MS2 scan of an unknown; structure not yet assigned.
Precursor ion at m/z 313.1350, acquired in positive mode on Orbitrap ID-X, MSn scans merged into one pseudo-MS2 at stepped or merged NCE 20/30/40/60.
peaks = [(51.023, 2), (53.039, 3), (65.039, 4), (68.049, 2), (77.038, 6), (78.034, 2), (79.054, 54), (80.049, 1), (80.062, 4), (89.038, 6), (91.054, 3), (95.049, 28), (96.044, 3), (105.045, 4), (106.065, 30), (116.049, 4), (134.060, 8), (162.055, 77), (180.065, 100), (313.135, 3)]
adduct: [M+H]+
formula: C18H17FN2O2
smiles: O=C(c1ccc(C2CC2)[nH]c1=O)N1CCCc2cc(F)ccc21
